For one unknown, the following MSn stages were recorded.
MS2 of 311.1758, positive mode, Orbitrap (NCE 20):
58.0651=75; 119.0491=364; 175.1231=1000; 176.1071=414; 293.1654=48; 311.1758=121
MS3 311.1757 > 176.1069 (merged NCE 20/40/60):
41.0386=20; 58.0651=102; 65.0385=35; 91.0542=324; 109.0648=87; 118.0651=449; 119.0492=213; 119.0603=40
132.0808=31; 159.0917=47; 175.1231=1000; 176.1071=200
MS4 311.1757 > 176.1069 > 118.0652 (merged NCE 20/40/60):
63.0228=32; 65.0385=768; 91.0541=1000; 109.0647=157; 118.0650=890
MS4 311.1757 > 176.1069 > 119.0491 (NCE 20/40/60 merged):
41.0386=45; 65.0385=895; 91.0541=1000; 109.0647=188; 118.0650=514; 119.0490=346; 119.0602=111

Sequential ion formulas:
C19H23N2O2+ -(C8H9NO)-> C11H14NO+ -(C3H6O)-> C8H8N+
C19H23N2O2+ -(C8H9NO)-> C11H14NO+ -(C3H7N)-> C8H7O+
{"adduct": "[M+H]+", "formula": "C19H22N2O2", "smiles": "Cc1cccc(C(=O)NCC(C)NC(=O)c2cccc(C)c2)c1"}
